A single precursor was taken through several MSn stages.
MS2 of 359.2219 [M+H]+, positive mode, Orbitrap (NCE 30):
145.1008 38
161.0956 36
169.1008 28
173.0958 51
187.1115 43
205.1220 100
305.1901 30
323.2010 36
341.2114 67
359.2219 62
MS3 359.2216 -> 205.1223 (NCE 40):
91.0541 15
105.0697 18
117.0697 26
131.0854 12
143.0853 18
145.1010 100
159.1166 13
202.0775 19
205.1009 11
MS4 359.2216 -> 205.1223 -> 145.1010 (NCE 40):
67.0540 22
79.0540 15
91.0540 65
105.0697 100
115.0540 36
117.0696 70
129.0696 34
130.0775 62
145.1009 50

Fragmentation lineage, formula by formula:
C22H31O4+ -(C9H14O2)-> C13H17O2+ -(C2H4O2)-> C11H13+
{"formula": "C22H30O4", "class": "Lipids and lipid-like molecules > Steroids and steroid derivatives > Androstane steroids", "name": "Canrenoic acid", "smiles": "C1CC2(C)C(CCC2(O)CCC(=O)O)C2C=CC3=CC(=O)CCC3(C)C12"}
